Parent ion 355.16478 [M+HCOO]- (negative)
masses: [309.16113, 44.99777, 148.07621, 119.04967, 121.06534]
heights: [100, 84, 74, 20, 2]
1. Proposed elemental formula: C19H22N2O2
2. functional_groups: phenol; urea; benzene ring
3. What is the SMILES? Cc1cccc(CCNC(=O)N2CCc3ccc(O)cc3C2)c1
4. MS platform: Orbitrap ID-X
5. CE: NCE 15/20/60 merged
